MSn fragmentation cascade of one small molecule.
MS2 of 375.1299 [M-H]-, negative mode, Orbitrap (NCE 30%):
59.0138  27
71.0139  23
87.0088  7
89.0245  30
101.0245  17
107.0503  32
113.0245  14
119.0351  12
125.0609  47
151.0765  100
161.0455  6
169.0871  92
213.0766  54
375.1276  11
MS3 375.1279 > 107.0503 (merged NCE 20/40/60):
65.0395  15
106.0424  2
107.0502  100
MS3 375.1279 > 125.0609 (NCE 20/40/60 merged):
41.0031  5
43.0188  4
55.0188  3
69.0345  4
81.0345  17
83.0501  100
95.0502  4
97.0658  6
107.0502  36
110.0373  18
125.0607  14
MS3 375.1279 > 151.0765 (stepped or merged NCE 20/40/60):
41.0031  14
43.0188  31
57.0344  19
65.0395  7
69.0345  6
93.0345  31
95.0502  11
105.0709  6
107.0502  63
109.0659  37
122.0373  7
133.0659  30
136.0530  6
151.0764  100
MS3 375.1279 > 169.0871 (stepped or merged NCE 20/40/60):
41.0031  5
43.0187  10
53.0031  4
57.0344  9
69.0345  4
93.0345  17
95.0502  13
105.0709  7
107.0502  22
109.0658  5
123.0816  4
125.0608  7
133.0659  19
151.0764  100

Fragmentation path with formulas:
C16H23O10- -(C9H16O9)-> C7H7O-
C16H23O10- -(C9H14O8)-> C7H9O2-
C16H23O10- -(C7H12O8)-> C9H11O2-
C16H23O10- -(C7H10O7)-> C9H13O3-
formula: C16H24O10
smiles: CC1(O)CCC2C(C(=O)O)=COC(OC3OC(CO)C(O)C(O)C3O)C21
name: Mussaenosidic acid
reported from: Cistanche tubulosa, Cistanche phelypaea, Utricularia australis and 13 more
